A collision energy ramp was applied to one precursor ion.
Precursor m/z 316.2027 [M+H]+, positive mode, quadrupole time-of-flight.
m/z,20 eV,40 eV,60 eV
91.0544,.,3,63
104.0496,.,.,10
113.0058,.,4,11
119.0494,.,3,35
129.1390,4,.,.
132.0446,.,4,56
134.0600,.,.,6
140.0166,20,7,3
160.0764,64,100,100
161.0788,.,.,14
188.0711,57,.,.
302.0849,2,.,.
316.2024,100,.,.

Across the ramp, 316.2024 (C18H26N3O2+) is the base peak at the low end and 160.0764 (C10H10NO+) at the high end.
- Write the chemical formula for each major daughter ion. 188.0711 C11H10NO2+, 160.0764 C10H10NO+, 132.0446 C8H6NO+, 119.0494 C8H7O+, 91.0544 C7H7+
- Formula: C18H25N3O2
- Structure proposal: c12ccccc1CN(C(C)C(=O)N1CCCC(CNC)C1)C2=O
- Best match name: 2-[(2R)-1-{3-[(methylamino)methyl]piperidin-1-yl}-1-oxopropan-2-yl]-2,3-dihydro-1H-isoindol-1-one
